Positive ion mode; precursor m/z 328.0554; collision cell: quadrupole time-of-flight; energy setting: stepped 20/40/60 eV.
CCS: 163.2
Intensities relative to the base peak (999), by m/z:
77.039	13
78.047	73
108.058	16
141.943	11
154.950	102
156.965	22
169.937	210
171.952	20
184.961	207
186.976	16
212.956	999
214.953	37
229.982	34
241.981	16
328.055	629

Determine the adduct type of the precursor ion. [M+H]+. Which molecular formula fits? C14H18BrNO3. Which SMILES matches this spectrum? CCC1(CNC(=O)c2cc(OC)ccc2Br)COC1.
